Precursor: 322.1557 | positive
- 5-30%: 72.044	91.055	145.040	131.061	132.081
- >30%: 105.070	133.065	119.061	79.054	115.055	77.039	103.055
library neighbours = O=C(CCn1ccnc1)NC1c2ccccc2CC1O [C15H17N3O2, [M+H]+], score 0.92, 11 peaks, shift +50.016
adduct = [M+H]+
candidate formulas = C13H25Cl2N5 (-0.9 ppm), C10H21FN7O2P (+1.8 ppm), C19H19N3O2 (+2.2 ppm), C12H16FN9O (+7.0 ppm); 34 CHNOPSFCl formulas within 10 ppm
formula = C19H19N3O2
smiles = O=C(CCn1cnc2ccccc21)NC1c2ccccc2CC1O
instrument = Bruker timsTOF Pro 2
collision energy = 60 eV
ccs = 174.0
